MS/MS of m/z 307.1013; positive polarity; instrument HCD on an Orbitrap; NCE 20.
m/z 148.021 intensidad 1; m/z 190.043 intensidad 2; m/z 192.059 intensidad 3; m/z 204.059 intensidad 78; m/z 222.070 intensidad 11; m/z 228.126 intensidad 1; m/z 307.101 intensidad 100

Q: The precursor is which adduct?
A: [M+H]+
Q: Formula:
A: C17H14N4S
Q: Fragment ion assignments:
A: 204.059 C10H10N3S+; 192.059 C9H10N3S+
Q: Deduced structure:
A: Cc1cccc(-c2nc3n(n2)N=C(c2ccccc2)CS3)c1
Q: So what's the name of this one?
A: 2-(3-methylphenyl)-6-phenyl-7H-[1,2,4]triazolo[5,1-b][1,3,4]thiadiazine
